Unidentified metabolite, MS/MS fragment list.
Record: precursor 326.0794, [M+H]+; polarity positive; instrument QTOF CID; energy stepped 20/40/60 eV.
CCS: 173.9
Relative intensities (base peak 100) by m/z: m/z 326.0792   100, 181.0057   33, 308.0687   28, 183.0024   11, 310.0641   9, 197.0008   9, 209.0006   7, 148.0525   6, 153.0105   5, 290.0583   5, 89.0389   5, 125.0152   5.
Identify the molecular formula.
C15H16ClNO5
Identity:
6-chloro-7-hydroxy-4-{[(2S,4S)-4-hydroxy-2-(hydroxymethyl)pyrrolidin-1-yl]methyl}-2H-chromen-2-one
Predicted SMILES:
O=c1cc(CN2CC(O)CC2CO)c2cc(Cl)c(O)cc2o1
